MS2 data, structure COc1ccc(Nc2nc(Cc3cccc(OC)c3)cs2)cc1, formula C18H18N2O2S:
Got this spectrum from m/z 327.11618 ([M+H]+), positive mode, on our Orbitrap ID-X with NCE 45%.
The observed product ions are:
MAJOR: m/z 121.06439 [C8H9O+],219.05879 [C11H11N2OS+]
MODERATE: m/z 204.03516 [C10H8N2OS+],327.11661 [C18H19N2O2S+],206.05084 [C10H10N2OS+],91.05386 [C7H7+]
MINOR: m/z 161.08305,191.02707 [C9H7N2OS+],146.07237,311.08545 [C17H15N2O2S+],177.03685,192.04788 [C10H10NOS+]
